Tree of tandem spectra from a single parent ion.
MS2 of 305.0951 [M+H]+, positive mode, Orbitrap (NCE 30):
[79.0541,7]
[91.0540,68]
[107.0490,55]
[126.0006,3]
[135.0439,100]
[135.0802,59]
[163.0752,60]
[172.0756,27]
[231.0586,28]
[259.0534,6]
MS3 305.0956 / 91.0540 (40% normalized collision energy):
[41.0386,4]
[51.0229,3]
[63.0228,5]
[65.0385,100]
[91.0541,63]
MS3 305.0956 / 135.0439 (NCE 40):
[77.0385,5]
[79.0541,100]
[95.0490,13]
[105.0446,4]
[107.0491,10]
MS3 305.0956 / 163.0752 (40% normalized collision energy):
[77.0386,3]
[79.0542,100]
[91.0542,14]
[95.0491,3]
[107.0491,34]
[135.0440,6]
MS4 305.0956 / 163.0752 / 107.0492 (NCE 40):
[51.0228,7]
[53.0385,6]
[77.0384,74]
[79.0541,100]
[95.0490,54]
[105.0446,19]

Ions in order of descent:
C15H17N2O3S+, minus C8H10N2O3S gives C7H7+
C15H17N2O3S+, minus C7H10N2OS gives C8H7O2+
C15H17N2O3S+, minus C5H6N2OS gives C10H11O2+, minus C3H4O gives C7H7O+
1. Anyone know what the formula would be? C15H16N2O3S
2. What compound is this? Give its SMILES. CCOC(=O)C(Sc1nc(=O)cc(C)[nH]1)c1ccccc1
3. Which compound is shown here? ETHYL 2-[(4-HYDROXY-6-METHYLPYRIMIDIN-2-YL)SULFANYL]-2-PHENYLACETATE
